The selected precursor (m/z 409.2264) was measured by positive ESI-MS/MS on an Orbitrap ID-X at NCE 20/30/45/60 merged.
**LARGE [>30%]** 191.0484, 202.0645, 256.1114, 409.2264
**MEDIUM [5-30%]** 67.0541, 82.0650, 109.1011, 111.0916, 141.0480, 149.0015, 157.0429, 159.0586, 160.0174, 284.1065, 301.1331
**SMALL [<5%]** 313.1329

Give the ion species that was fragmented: [M+H]+. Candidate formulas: C18H34FN2O5P (+0.5 ppm), C20H32N4O3S (-1.0 ppm), C28H28N2O (-2.5 ppm), C13H29FN10O2S (+2.8 ppm), C17H33FN4O4S (-3.8 ppm); 34 CHNOPSFCl formulas within 5 ppm. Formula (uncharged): C20H32N4O3S. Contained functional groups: amide, sulfonamide, piperidine, imidazole. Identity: N-[2-(CYCLOHEX-1-EN-1-YL)ETHYL]-1-{[1-(PROPAN-2-YL)-1H-IMIDAZOL-4-YL]SULFONYL}PIPERIDINE-4-CARBOXAMIDE. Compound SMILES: CC(C)n1cnc(S(=O)(=O)N2CCC(C(=O)NCCC3=CCCCC3)CC2)c1.
